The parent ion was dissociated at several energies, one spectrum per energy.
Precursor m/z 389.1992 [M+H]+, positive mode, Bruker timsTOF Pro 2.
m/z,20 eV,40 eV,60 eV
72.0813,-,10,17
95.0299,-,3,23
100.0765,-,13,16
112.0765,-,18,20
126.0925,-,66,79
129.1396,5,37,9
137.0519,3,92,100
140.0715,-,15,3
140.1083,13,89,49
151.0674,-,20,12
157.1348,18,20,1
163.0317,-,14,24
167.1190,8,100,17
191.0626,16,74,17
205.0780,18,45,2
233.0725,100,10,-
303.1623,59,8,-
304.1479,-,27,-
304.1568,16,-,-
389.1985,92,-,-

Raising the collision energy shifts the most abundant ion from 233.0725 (C12H10FN2O2+) to 137.0519 (C7H6FN2+).
1. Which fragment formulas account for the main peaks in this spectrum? 304.1479 C16H19FN3O2+; 303.1623 C16H20FN4O+; 233.0725 C12H10FN2O2+; 205.0780 C11H10FN2O+; 191.0626 C10H8FN2O+; 163.0317 C8H4FN2O+; 157.1348 C8H17N2O+; 151.0674 C8H8FN2+
2. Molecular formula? C20H25FN4O3
3. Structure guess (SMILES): CCN1CCN(C(=O)CCCc2nc(-c3ccc(F)cc3)no2)C(C)(C)C1=O
